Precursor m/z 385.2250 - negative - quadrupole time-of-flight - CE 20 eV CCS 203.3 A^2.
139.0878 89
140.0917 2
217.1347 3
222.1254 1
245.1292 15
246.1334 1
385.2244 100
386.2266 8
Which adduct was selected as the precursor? [M-H]-
Candidate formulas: C21H30N4O3 (+1.3 ppm), C19H32F2N4S (+1.8 ppm), C11H28F2N10O3 (+2.3 ppm), C20H34O7 (+4.7 ppm), C16H36FN2O5P (-6.0 ppm); 50 CHNOPSFCl formulas within 10 ppm
Which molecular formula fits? C21H30N4O3
Determine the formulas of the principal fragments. 245.1292 C14H17N2O2-, 217.1347 C13H17N2O-, 139.0878 C7H11N2O-
Degrees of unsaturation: 9
Suggested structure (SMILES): N(C)(CC(=O)Nc1cc(C(C)(C)C)no1)CC(=O)Nc1c(C)cc(C)cc1C
